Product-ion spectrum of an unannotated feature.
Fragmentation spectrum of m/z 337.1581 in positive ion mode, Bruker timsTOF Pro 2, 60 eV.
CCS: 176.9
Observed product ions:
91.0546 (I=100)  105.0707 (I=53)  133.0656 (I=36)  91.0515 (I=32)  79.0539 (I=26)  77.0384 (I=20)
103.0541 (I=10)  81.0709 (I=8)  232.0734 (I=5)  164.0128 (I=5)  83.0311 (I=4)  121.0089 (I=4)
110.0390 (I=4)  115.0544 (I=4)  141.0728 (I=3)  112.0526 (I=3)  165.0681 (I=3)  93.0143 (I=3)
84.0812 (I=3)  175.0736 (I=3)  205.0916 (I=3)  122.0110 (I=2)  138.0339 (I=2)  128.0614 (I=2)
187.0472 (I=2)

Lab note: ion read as [M+H]+, so M = 337.1581 - 1.0073 = 336.1508 Da.
There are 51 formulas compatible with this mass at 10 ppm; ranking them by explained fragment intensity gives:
C15H18F2N6O -0.6 ppm, 86%
C12H19F3N6O2 -4.0 ppm, 86%
C13H23F2N4O2P -5.5 ppm, 86%
C15H21FN6S -7.2 ppm, 86%
C17H24N2O3S +0.2 ppm, 83%
Same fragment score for C17H24N2O3S and C15H18F2N6O; reported formula C17H24N2O3S (error +0.2 ppm, RDBE 7).
Explained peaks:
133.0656 C9H9O+, loss of C8H16N2O2S
105.0707 C8H9+, loss of C9H16N2O3S
103.0541 C8H7+, loss of C9H18N2O3S
91.0546 C7H7+, loss of C10H18N2O3S
77.0384 C6H5+, loss of C11H20N2O3S; phenyl
Fragment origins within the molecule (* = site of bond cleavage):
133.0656 *C(=O)c1ccc(C)c(C)c1
105.0707 *c1ccc(C)c(C)c1
103.0541 *c1ccc(C)c(C)c1
All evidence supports C17H24N2O3S with the connectivity Cc1ccc(C(=O)NC2CCN(S(=O)(=O)C3CC3)CC2)cc1C.
